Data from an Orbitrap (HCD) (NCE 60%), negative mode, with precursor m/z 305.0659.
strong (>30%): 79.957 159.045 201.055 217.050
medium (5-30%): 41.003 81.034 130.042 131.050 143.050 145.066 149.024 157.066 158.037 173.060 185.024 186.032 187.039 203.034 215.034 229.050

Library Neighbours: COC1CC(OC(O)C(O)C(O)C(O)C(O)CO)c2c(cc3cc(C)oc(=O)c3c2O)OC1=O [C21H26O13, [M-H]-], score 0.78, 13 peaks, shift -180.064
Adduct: [M-H]-
Neutral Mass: 306.0740
Formula: C15H14O7
Precursor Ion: C15H13O7-
Fragments: 229.050 C13H9O4-, 217.050 C12H9O4-, 215.034 C12H7O4-, 203.034 C11H7O4-, 201.055 C12H9O3-, 187.039 C11H7O3-, 173.060 C11H9O2-, 159.045 C10H7O2-
Rdbe: 9
Class: Isocoumarins and derivatives
Smiles: COC(C=Cc1c(O)cc2cc(C)oc(=O)c2c1O)C(=O)O
Name: 4-(6,8-Dihydroxy-3-methyl-1-oxo-1H-isochromen-7-yl)-2-methoxybut-3-enoic acid
